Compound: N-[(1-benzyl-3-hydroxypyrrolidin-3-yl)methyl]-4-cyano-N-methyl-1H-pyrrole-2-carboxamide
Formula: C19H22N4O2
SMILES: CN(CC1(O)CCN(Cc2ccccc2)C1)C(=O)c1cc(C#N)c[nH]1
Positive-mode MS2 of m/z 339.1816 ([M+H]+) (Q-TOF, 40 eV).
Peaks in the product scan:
(84.082 3), (91.055 100), (160.113 14), (172.113 17), (190.123 2), (221.165 8)
Ion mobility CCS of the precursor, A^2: 190.5
